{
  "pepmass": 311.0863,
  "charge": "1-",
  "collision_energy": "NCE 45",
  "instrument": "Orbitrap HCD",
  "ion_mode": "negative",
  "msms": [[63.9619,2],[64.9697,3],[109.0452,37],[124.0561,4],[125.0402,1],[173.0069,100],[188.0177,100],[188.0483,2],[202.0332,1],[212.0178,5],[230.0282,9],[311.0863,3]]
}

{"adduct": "[M-H]-", "formula": "C14H17FN2O3S", "groups": "alcohol; sulfonamide; benzene ring; aryl fluoride", "smiles": "n1(C)cccc1C(O)CNS(=O)(=O)c1ccc(F)cc1C"}
